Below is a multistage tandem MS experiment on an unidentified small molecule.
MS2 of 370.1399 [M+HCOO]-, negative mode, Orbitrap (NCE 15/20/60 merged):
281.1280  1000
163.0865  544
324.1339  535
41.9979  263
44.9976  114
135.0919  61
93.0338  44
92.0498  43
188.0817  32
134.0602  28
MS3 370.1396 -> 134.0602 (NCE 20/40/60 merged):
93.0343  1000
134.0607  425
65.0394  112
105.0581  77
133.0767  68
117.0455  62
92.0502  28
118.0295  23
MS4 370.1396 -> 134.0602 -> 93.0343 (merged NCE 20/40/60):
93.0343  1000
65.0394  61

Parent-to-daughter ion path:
C19H20N3O5- -(C11H12N2O4)-> C8H8NO- -(C2H3N)-> C6H5O-
{"formula": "C18H19N3O3", "smiles": "C(=O)(c1cccc(NC(=O)NC2COc3ccccc32)c1)N(C)C"}
